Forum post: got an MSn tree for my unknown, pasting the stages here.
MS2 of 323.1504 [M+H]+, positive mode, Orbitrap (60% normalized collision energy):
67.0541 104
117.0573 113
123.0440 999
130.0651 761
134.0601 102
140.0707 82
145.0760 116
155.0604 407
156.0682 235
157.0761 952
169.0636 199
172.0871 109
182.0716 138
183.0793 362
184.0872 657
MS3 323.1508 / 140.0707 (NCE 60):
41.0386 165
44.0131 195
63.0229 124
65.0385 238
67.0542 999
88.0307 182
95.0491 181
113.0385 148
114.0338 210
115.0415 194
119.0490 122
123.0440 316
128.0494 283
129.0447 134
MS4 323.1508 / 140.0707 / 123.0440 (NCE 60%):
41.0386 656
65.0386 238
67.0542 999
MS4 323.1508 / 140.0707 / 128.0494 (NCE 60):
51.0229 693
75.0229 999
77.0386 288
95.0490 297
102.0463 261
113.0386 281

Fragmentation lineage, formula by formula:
C18H19N4O2+, minus C11H9N3 gives C7H10NO2+, minus H3N gives C7H7O2+
From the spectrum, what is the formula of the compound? C18H18N4O2. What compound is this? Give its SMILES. Cc1cc(C(=O)N2CCc3[nH]cnc3C2c2cccnc2)oc1C.
